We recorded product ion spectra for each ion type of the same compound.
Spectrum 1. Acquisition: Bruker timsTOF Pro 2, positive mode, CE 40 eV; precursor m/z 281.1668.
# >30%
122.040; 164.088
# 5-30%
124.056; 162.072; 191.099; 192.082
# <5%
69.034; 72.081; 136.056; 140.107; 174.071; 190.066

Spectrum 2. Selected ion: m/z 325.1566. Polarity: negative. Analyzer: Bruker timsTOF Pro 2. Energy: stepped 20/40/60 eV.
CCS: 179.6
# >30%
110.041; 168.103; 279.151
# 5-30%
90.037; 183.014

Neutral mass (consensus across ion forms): 280.1595 from 281.1668 as [M+H]+; 280.1584 from 325.1566 as [M+HCOO]-
Which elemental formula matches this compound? C15H21FN2O2
Assigned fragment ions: from the [M+H]+ precursor, 191.099 C11H12FN2+; 164.088 C10H11FN+; 162.072 C10H9FN+; 124.056 C7H7FN+; 122.040 C7H5FN+
SMILES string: CC(C)(CO)NC(=O)C1CCN(c2ccccc2F)C1
Identify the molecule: 1-(2-fluorophenyl)-N-(1-hydroxy-2-methylpropan-2-yl)pyrrolidine-3-carboxamide
